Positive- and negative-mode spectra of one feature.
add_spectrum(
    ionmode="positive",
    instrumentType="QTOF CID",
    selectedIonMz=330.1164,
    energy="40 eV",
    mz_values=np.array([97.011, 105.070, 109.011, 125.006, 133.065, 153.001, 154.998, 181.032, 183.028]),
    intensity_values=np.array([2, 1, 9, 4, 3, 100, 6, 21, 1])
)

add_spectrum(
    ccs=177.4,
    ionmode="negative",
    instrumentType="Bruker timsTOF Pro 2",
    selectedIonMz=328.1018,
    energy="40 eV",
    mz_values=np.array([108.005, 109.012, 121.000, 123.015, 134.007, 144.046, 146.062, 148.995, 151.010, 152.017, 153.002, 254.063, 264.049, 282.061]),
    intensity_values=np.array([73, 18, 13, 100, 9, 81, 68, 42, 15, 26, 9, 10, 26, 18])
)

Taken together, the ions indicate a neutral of 329.1091 from 330.1164 as [M+H]+; 329.1091 from 328.1018 as [M-H]-.
Anyone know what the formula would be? C18H19NO3S
Write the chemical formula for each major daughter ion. from the [M-H]- precursor, 148.995 C7H3NOS-; 146.062 C9H8NO-; 144.046 C9H6NO-; 123.015 C6H5NS-; 108.005 C6H4S-
Which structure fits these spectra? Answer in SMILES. CCS(=O)c1ccccc1C(=O)NC1c2ccccc2CC1O
Compound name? 2-(ethanesulfinyl)-N-[(1R,2S)-2-hydroxy-2,3-dihydro-1H-inden-1-yl]benzamide
